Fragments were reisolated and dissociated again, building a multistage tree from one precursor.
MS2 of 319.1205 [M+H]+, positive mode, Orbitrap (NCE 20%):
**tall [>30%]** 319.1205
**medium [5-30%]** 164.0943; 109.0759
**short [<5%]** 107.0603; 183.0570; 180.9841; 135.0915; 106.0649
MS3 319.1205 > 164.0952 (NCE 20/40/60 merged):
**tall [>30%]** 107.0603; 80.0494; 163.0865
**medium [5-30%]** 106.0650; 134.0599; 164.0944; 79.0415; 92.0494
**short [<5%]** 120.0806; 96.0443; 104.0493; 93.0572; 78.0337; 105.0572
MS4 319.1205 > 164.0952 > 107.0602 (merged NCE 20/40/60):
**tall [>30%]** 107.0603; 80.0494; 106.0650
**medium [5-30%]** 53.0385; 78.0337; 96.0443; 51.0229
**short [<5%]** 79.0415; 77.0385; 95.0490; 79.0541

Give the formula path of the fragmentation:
C17H20ClN2O2+ -(C8H8ClO)-> C9H12N2O+ -(C3H5O)-> C6H7N2+
formula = C17H19ClN2O2
smiles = Cc1cc(OC(C)C(=O)NCc2cccnc2)cc(C)c1Cl
